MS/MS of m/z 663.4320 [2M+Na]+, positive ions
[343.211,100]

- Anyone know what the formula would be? C17H28N4O2
- Precursor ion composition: C34H56N8NaO4+
- Assigned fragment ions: 343.211 C17H28N4NaO2+
- Rings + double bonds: 6
- Instrument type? Bruker timsTOF Pro 2
- CE: 40 eV
- CCS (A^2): 263.5
